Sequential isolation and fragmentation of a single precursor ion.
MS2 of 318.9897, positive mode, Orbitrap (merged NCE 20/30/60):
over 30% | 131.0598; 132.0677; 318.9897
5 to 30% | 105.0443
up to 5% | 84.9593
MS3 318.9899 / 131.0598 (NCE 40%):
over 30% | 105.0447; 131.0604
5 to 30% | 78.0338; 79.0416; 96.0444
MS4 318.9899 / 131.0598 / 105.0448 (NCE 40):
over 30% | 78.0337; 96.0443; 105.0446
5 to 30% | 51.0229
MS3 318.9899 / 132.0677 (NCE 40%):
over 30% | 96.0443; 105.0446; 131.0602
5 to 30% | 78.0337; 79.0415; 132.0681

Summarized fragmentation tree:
C14H12BrN2S+, minus C6H5BrS gives C8H7N2+, minus C2H2 gives C6H5N2+
C14H12BrN2S+, minus C6H4BrS gives C8H8N2+
Question: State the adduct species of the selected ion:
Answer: [M+H]+
Question: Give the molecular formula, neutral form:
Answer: C14H11BrN2S
Question: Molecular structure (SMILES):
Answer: Brc1ccc(SCc2cn3ccccc3n2)cc1
